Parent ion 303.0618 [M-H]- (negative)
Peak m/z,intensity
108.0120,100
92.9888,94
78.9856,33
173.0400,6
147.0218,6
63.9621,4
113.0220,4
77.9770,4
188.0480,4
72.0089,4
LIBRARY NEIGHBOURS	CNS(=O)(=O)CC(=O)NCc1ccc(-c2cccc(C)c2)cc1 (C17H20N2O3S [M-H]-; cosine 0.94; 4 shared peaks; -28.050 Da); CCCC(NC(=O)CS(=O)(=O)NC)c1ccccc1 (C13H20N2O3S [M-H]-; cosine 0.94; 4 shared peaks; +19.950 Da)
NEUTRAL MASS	304.0693
CANDIDATE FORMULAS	C12H14F2N2O3S (-0.8 ppm), C23H9F (+0.8 ppm), C14H15ClF2O3 (+4.3 ppm); 66 CHNOPSFCl formulas within 10 ppm
FORMULA	C12H14F2N2O3S
SMILES	CNS(=O)(=O)CC(=O)NC1CC1c1cccc(F)c1F
NAME	N-[2-(2,3-difluorophenyl)cyclopropyl]-2-(methylsulfamoyl)acetamide
INSTRUMENT	Bruker timsTOF Pro 2
COLLISION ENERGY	40 eV
CCS	175.2
